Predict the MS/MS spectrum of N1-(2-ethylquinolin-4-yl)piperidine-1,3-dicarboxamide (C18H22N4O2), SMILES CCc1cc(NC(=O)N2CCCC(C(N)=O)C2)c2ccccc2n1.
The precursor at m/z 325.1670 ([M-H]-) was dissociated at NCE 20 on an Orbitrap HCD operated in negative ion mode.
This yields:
(127.087 100.0) "C6H11N2O-"|(325.167 73.3) "C18H21N4O2-"|(171.092 47.5) "C11H11N2-"|(153.066 6.1) "C7H9N2O2-"
